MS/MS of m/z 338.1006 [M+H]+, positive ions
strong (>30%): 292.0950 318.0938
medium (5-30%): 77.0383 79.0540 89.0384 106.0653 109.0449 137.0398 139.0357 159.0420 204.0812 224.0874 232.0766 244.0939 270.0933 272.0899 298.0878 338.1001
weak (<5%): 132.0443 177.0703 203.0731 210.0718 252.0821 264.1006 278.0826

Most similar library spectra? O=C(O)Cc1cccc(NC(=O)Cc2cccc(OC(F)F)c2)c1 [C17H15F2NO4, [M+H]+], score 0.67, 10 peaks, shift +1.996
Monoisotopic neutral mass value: 337.0926
Possible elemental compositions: C12H12FN7O4 (-0.5 ppm), C17H14F3NO3 (+2.2 ppm), C9H13F2N7O5 (-3.9 ppm), C11H23Cl2F2N3S (-7.3 ppm); 82 CHNOPSFCl formulas within 10 ppm
Molecular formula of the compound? C17H14F3NO3
Peak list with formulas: 318.0938 C17H14F2NO3+, 298.0878 C17H13FNO3+, 292.0950 C16H13F3NO+, 159.0420 C8H6F3+, 106.0653 C7H8N+
Identify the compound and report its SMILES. O=C(O)Cc1cccc(NC(=O)Cc2ccccc2C(F)(F)F)c1
Instrument: Bruker timsTOF Pro 2
Which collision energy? stepped 20/40/60 eV
Collision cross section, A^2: 170.6
